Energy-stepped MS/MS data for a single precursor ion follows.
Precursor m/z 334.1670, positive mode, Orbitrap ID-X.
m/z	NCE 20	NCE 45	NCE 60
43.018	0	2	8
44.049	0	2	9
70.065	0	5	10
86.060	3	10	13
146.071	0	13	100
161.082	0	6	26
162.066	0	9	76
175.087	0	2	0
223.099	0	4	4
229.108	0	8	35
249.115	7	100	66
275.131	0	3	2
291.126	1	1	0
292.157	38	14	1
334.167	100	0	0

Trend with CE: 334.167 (C16H21FN5O2+) dominant early, 146.071 (C8H8N3+) dominant late.
Question: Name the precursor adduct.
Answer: [M+H]+
Question: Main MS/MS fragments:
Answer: 292.157 C14H19FN5O+; 249.115 C12H14FN4O+; 229.108 C12H13N4O+; 161.082 C8H9N4+; 146.071 C8H8N3+; 86.060 C4H8NO+; 70.065 C4H8N+
Question: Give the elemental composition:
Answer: C16H20FN5O2
Question: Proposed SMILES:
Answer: CC(=O)N1CCN(c2cc(-c3noc(C(C)(C)F)n3)ccn2)CC1
